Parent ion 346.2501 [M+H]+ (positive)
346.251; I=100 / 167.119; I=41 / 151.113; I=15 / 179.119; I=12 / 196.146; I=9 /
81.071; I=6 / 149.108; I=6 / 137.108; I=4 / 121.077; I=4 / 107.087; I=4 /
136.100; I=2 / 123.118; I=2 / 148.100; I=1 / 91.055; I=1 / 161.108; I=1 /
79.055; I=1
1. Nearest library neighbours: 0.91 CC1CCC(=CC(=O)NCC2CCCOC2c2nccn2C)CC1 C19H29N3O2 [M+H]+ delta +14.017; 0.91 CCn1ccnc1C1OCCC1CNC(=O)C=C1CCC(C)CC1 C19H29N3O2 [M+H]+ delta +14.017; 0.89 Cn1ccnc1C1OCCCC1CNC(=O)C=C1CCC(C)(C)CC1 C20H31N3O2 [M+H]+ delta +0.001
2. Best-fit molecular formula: C20H31N3O2
3. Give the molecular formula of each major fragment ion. 196.146 C10H18N3O+, 179.119 C10H15N2O+, 167.119 C9H15N2O+, 151.113 C10H15O+, 149.108 C9H13N2+, 137.108 C8H13N2+, 121.077 C7H9N2+, 81.071 C6H9+
4. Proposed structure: CCn1ccnc1C1OCCC1CNC(=O)C=C1CCC(C)(C)CC1
5. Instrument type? Bruker timsTOF Pro 2
6. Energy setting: 20/40/60 eV combined
7. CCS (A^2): 193.8
